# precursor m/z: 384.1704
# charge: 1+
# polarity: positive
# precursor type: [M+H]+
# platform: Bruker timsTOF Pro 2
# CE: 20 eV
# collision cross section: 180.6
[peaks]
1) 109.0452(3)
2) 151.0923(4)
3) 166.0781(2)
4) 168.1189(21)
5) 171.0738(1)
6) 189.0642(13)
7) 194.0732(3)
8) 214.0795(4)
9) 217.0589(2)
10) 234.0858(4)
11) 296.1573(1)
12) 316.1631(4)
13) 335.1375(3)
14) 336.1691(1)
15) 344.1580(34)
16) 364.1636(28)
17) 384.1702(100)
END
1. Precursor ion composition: C19H22F4N3O+
2. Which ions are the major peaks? 364.1636 C19H21F3N3O+, 344.1580 C19H20F2N3O+, 234.0858 C9H11F3N3O+, 214.0795 C9H10F2N3O+
3. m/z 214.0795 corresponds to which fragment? C9H10F2N3O+
4. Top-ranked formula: C19H21F4N3O
5. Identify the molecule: N-[2-(3-fluorophenyl)-2-methylpropyl]-3-(trifluoromethyl)-4,5,6,7-tetrahydro-1H-indazole-5-carboxamide
6. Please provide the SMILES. [nH]1nc(C(F)(F)F)c2c1CCC(C(=O)NCC(C)(C)c1cccc(F)c1)C2
